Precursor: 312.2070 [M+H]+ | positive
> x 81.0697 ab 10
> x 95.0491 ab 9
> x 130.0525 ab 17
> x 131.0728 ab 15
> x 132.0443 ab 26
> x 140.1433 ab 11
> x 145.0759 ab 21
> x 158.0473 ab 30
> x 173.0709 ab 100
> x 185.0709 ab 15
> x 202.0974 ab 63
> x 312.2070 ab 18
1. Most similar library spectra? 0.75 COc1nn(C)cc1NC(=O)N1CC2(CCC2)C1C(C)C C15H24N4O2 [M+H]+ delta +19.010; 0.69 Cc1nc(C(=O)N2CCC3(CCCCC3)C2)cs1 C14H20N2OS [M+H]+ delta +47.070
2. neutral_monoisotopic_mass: 311.1998
3. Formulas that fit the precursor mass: C19H25N3O (-0.1 ppm), C11H27ClFN7 (-1.0 ppm), C9H23F2N9O (+1.2 ppm), C11H29N5O3S (+2.0 ppm), C12H22FN9 (+4.8 ppm); 7 CHNOPSFCl formulas within 5 ppm
4. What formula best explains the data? C19H25N3O
5. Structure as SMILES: c1cc2ccc(NC(=O)N3CC4CCCCCCC43)cc2n1C
6. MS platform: Orbitrap ID-X, MSn scans merged into one pseudo-MS2
7. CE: NCE 20/30/40/60 merged
